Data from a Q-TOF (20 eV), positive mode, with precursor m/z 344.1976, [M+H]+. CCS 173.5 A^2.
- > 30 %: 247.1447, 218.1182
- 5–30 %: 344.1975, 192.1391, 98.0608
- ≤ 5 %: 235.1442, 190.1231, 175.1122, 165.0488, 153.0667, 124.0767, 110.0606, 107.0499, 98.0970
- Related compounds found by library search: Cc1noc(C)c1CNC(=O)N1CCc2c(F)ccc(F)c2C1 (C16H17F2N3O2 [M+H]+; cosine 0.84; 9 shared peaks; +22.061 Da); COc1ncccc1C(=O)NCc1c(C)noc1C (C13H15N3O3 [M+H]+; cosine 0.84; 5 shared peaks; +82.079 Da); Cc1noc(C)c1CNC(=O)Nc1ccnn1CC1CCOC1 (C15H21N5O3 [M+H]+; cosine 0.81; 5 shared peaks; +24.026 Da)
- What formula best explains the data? C19H25N3O3
- Assign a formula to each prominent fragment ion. 247.1447 C14H19N2O2+; 235.1442 C13H19N2O2+; 218.1182 C13H16NO2+; 192.1391 C12H18NO+; 98.0608 C5H8NO+
- Notes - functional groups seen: urea, benzene ring, piperidine
- Any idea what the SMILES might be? c1(CNC(=O)N2CCC(COc3ccccc3)CC2)c(C)noc1C
